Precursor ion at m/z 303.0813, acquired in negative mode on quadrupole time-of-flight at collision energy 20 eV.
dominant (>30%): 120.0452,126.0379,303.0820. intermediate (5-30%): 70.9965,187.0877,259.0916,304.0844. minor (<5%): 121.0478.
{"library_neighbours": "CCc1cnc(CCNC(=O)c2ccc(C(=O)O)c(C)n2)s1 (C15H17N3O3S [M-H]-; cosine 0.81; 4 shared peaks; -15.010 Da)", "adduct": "[M-H]-", "neutral_mass": "304.0882", "formula": "C15H16N2O3S", "fragments": "259.0916 C14H15N2OS-, 126.0379 C6H8NS-, 120.0452 C7H6NO-", "groups": "carboxylic acid; amide; benzene ring; thiazole", "smiles": "Cc1csc(C(C)CNC(=O)c2ccc(C(=O)O)cc2)n1", "name": "4-{[2-(4-methyl-1,3-thiazol-2-yl)propyl]carbamoyl}benzoic acid"}
